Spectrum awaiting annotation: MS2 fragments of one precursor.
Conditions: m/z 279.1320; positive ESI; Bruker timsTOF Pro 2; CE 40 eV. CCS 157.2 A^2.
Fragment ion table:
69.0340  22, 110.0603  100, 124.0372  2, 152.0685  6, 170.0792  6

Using [M+H]+, the arithmetic 279.1320 - 1.0073 gives 278.1247 Da for M.
formula_candidates=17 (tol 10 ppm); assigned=C12H17F3N2O2; error=+1.8 ppm; rdbe=4
Fragment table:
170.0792 C6H11F3NO+, loss of C6H7NO
152.0685 C6H9F3N+, loss of C6H9NO2
110.0603 C6H8NO+, loss of C6H10F3NO
69.0340 C4H5O+, loss of C8H13F3N2O
Structure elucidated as Cc1nc(CN2CCCC(O)(C(F)(F)F)C2)c(C)o1; its formula is C12H17F3N2O2.
